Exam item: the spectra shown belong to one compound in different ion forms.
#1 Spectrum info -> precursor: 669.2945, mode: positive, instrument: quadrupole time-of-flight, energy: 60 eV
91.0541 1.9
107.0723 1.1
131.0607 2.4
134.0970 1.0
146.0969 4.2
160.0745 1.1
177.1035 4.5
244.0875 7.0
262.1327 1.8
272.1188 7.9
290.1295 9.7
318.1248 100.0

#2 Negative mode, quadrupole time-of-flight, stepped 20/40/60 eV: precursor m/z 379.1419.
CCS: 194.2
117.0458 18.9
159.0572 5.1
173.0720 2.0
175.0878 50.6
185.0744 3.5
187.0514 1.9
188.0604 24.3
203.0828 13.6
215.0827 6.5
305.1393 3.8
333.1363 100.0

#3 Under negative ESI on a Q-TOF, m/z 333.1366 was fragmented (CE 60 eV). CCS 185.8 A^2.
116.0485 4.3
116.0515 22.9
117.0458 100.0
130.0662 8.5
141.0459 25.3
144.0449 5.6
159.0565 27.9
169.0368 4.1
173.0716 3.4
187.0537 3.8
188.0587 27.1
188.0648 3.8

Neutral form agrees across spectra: 334.1436 from 669.2945 as [2M+H]+, 334.1437 from 379.1419 as [M+HCOO]-, 334.1439 from 333.1366 as [M-H]-.
Q: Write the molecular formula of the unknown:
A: C19H18N4O2
Q: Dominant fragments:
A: from the [M+HCOO]- precursor, 333.1363 C19H17N4O2-; 203.0828 C11H11N2O2-; 188.0604 C10H8N2O2-; 175.0878 C10H11N2O-; 117.0458 C7H5N2-
Q: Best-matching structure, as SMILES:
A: Cc1ccc(C(N)=O)cc1NC1CCN(c2ccc(C#N)cc2)C1=O
